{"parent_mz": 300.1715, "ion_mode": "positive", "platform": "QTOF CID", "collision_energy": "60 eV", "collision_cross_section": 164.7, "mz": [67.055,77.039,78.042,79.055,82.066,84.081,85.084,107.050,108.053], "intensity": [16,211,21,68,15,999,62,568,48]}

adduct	[M+H]+
formula	C17H21N3O2
smiles	Cc1cnn(C2CCCN(C(=O)Cc3cccc(O)c3)C2)c1
